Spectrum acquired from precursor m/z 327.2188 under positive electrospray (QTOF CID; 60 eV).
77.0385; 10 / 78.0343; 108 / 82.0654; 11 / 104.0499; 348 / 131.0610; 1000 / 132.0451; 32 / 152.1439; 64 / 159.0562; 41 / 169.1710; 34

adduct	[M+H]+
candidate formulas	C19H26N4O (+2.6 ppm), C9H27FN10S (-3.0 ppm), C18H31ClN2O (-3.0 ppm), C14H32FN2O3P (-5.9 ppm); 20 CHNOPSFCl formulas within 10 ppm
formula	C19H26N4O
smiles	O=C(Cc1cnn2ccccc12)N1CCCC(C2CCNCC2)C1
